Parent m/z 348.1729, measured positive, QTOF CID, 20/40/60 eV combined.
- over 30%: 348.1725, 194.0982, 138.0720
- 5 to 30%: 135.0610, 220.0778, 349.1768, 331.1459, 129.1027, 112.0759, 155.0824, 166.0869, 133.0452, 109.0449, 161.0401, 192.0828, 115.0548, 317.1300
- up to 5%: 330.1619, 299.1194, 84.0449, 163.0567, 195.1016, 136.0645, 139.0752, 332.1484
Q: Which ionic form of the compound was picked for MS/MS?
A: [M+H]+
Q: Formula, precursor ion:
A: C18H23FN3O3+
Q: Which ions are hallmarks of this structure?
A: 109.0449 = fluorobenzyl
Q: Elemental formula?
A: C18H22FN3O3
Q: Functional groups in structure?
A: amide; lactam; benzene ring; aryl fluoride
Q: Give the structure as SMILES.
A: c1cc(C2C(C(=O)NC3CCNC(=O)CC3)CC(=O)N2C)ccc1F
